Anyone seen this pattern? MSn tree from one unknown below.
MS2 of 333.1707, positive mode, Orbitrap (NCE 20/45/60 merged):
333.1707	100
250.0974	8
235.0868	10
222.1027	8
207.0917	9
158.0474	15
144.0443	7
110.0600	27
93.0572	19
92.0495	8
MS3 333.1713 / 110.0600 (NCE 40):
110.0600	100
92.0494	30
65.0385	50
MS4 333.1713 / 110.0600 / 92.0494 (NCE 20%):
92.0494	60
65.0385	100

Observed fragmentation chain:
C20H21N4O+, minus C14H13N3 gives C6H8NO+, minus H2O gives C6H6N+
{"adduct": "[M+H]+", "formula": "C20H20N4O", "smiles": "CCCCc1nnc(-c2cc3ccccc3n2Cc2ccccn2)o1"}
